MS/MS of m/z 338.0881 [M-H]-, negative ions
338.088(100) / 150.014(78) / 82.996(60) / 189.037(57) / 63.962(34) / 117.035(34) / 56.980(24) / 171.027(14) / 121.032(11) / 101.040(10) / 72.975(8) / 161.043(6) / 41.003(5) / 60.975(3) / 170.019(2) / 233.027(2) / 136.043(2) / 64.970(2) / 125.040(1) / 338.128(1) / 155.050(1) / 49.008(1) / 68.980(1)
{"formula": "C16H21NO3S2", "precursor_ion": "C16H20NO3S2-", "fragments": "189.037 C11H9OS-; 171.027 C11H7S-; 82.996 C4H3S-; 63.962 O2S-; 56.980 C2HS-", "smiles": "CC(C)CS(=O)(=O)NCc1ccc(C(O)c2ccccc2)s1", "instrument": "Orbitrap ID-X, MSn scans merged into one pseudo-MS2", "collision_energy": "NCE 20/40/45/60 merged"}
